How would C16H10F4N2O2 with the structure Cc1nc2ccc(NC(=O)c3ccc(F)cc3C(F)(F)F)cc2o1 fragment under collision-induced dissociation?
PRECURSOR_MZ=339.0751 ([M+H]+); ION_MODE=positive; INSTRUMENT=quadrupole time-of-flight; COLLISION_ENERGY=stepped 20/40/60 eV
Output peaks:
mass/charge	Relative intensity
106.0529	3
132.0448	31
148.0636	8
150.0554	5
163.0171	12
191.0120	19
319.0697	4
339.0761	100
CCS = 173.9
